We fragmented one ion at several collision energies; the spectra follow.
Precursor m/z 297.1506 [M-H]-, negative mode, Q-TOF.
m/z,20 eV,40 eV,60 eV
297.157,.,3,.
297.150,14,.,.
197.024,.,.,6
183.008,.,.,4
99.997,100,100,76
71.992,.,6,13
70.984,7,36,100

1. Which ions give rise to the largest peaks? 99.997 C2H2N3S-
2. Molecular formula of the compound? C12H22N6OS
3. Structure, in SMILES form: CN1CCN(CCNC(=O)Nc2cnns2)CC1(C)C
